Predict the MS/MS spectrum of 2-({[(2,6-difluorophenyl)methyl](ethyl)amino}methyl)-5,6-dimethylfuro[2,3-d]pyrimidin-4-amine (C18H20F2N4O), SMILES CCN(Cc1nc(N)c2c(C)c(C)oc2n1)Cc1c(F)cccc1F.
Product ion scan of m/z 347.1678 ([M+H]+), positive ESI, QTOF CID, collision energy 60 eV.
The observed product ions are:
[80.0498,10;90.0340,8;92.0499,13;94.0653,6;107.0608,32;117.0451,16 "C7H5N2+";120.0453,10;121.0405,8;127.0359,100 "C7H5F2+";131.0609,7 "C8H7N2+";133.0681,6;134.0607,6;134.0720,12;135.0558,65;137.0714,24;147.0559,15 "C8H7N2O+";149.0715,67 "C8H9N2O+";176.0825,47 "C9H10N3O+"]
CCS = 178.0
